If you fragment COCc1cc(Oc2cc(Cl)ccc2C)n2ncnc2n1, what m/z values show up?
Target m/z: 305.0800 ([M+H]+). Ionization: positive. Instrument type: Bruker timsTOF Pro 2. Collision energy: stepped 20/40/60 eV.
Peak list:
**High, >30%** 305.081 [C14H14ClN4O2+]
**Mid, 5-30%** 89.039 [C7H5+] / 99.000 [C5H4Cl+] / 121.051 [C5H5N4+] / 125.016 [C7H6Cl+] / 149.046 [C6H5N4O+] / 181.073 [C7H9N4O2+] / 274.062 [C13H11ClN4O+]
**Low, <5%** 109.051 [C4H5N4+] / 117.058 / 122.035 / 164.070
CCS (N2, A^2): 168.7
